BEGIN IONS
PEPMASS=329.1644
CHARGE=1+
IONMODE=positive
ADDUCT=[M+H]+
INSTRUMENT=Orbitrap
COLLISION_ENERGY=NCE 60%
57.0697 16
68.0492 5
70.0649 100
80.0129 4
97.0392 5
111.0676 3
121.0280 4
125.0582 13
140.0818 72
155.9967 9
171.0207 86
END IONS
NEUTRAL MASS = 328.1569
FORMULA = C14H24N4O3S
PRECURSOR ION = C14H25N4O3S+
SMILES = CCCCS(=O)(=O)N1CCC(Oc2ccc(N(C)C)nn2)C1
